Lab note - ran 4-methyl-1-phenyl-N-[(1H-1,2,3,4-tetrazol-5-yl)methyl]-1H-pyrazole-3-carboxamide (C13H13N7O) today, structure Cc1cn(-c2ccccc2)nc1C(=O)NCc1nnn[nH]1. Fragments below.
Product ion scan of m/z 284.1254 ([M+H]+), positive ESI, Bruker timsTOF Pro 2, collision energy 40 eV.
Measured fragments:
77.0393 (38), 104.0503 (38), 117.0577 (42), 128.0504 (75), 130.0657 (92), 142.0530 (103), 184.0875 (31), 185.0716 (999)
